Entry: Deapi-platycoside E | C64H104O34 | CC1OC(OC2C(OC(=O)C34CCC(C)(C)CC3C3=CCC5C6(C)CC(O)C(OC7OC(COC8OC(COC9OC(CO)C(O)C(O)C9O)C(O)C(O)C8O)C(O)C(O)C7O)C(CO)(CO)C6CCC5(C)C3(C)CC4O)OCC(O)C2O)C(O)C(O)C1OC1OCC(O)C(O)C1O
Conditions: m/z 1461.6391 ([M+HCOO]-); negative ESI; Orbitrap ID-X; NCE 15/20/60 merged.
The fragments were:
m/z (Th)	RelativeIntensity	Annotation
59.0136	26	C2H3O2-
71.0136	100	C3H3O2-
73.0293	39	C3H5O2-
85.0294	33	C4H5O2-
87.0087	26	C3H3O3-
89.0243	57	C3H5O3-
101.0243	100	C4H5O3-
113.0245	47	C5H5O3-
119.0351	25	C4H7O4-
131.0351	36	C5H7O4-
161.0456	43	C6H9O5-
221.0670	39	C8H13O7-
